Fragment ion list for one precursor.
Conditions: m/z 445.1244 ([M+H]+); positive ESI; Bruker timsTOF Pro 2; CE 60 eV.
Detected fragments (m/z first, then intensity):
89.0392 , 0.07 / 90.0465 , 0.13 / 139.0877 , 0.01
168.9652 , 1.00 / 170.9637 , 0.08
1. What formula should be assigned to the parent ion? C21H26BrN4O2+
2. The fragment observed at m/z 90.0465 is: C7H6+
3. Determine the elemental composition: C21H25BrN4O2
4. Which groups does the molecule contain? amide, lactam, benzene ring, piperidine, pyrazole, aryl bromide
5. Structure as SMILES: Cc1nn(Cc2cccc(Br)c2)c(C)c1C(=O)N1CCC2(CC1)CNC(=O)C2
